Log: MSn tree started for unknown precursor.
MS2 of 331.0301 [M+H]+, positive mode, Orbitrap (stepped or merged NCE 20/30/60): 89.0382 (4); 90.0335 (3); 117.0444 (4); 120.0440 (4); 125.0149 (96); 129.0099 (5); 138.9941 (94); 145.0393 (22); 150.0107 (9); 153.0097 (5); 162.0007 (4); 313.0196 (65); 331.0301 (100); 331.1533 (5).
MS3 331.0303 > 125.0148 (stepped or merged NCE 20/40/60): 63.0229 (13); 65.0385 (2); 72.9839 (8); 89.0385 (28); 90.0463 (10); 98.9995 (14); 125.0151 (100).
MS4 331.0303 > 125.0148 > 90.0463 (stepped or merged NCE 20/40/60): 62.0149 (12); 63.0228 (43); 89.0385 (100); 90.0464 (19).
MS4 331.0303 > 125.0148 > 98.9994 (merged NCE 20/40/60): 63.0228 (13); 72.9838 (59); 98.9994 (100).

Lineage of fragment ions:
C16H12ClN2O2S+ -(C9H6N2O2S)-> C7H6Cl+ -(Cl)-> C7H6+
C16H12ClN2O2S+ -(C9H6N2O2S)-> C7H6Cl+ -(C2H2)-> C5H4Cl+
- Anyone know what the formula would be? C16H11ClN2O2S
- Canonical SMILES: c1cc(Cl)ccc1C(=O)CSc1nc(=O)c2ccccc2[nH]1
